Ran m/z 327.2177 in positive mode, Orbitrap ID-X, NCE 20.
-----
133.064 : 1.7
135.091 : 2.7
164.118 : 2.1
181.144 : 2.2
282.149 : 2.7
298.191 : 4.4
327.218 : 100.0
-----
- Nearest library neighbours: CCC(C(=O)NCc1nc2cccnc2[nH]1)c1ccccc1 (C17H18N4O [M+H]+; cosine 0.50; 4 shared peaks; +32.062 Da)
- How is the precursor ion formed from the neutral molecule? [M+H]+
- Possible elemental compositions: C9H24F2N10O (+0.5 ppm), C19H26N4O (-0.7 ppm), C14H26F4N4 (+3.3 ppm); 11 CHNOPSFCl formulas within 5 ppm
- What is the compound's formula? C19H26N4O
- Give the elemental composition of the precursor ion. C19H27N4O+
- Assigned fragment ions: 298.191 C18H24N3O+
- Substructures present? amide; secondary amine; benzene ring; pyrrolidine; imidazole
- Structure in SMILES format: CCc1cccc(CC(=O)NCC2CNCC2c2cncn2C)c1
- Compound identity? rac-2-(3-ethylphenyl)-N-{[(3R,4R)-4-(1-methyl-1H-imidazol-5-yl)pyrrolidin-3-yl]methyl}acetamide
